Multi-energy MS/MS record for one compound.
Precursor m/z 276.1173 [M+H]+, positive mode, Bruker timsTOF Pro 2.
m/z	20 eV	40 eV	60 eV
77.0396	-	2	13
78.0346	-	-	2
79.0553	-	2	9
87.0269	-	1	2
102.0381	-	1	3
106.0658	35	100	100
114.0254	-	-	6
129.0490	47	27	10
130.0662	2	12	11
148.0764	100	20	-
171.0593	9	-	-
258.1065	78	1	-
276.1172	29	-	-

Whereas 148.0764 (C9H10NO+) is the most intense fragment under gentle conditions, 106.0658 (C7H8N+) prevails under harsh ones.
Fragments: 258.1065 C14H16N3S+, 148.0764 C9H10NO+, 130.0662 C9H8N+, 129.0490 C5H9N2S+, 106.0658 C7H8N+, 77.0396 C6H5+
Formula: C14H17N3OS
Smiles: CCc1cnc(NCc2ccccc2NC(C)=O)s1
Name: N-(2-{[(5-ethyl-1,3-thiazol-2-yl)amino]methyl}phenyl)acetamide
